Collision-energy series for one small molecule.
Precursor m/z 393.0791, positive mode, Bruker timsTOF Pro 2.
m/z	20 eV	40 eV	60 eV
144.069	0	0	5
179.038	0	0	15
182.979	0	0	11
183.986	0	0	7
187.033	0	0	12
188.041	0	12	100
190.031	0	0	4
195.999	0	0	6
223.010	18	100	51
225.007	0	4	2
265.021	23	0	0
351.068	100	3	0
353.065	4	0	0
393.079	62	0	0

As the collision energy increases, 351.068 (C15H16ClN4O2S+) gives way to 188.041 (C10H8N2S+) as the dominant ion.
1. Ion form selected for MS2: [M+H]+
2. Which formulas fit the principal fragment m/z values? 351.068 C15H16ClN4O2S+, 265.021 C12H10ClN2OS+, 223.010 C10H8ClN2S+, 188.041 C10H8N2S+, 187.033 C10H7N2S+
3. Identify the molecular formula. C17H17ClN4O3S
4. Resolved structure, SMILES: CC(=O)N(c1ccc(Cl)cc1)c1nc(Cn2c(C(C)C)noc2=O)cs1
